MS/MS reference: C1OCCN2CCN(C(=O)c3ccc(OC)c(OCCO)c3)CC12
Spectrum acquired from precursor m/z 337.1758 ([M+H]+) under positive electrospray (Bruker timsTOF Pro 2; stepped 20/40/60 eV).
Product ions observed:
337.177:4[C17H25N2O5+] 195.066:100[C10H11O4+] 151.040:35[C8H7O3+] 123.045:14[C7H7O2+] 108.021:7 77.039:3[C6H5+]
